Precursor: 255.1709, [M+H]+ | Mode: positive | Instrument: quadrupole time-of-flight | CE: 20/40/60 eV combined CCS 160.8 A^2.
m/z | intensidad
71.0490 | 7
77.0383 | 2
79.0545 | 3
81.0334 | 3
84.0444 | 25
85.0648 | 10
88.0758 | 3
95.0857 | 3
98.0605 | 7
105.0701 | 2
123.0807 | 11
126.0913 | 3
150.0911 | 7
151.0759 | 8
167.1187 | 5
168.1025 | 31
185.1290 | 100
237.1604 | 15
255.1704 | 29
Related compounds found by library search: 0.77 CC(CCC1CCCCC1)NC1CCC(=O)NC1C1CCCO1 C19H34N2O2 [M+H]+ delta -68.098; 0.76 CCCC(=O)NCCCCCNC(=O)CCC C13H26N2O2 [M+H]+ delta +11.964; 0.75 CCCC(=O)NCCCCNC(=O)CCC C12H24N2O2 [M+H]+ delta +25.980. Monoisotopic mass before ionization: 254.1630. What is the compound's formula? C13H22N2O3. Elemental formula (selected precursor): C13H23N2O3+. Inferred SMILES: CC(C)C(=O)NC1CCC(=O)NC1C1CCCO1.
